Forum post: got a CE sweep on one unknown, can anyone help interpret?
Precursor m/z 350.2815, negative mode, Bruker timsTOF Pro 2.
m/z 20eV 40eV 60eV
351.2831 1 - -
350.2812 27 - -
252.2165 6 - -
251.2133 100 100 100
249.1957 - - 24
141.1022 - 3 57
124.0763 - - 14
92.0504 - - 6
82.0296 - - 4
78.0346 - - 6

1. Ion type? [M-H]-
2. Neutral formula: C20H37N3O2
3. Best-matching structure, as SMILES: CC(C)CNC(=O)N1CCCC(CC(=O)NC2CCCCCCC2)C1
